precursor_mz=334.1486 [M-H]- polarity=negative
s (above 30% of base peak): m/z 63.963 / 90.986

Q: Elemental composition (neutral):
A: C18H25NO3S
Q: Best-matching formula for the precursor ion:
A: C18H24NO3S-
Q: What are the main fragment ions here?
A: 90.986 C2H3O2S-; 63.963 O2S-
Q: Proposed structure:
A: c1c(C)cccc1C1(CNC(=O)C2CCS(=O)(=O)C2)CCCC1
Q: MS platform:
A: Bruker timsTOF Pro 2
Q: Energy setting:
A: 60 eV
Q: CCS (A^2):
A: 184.5
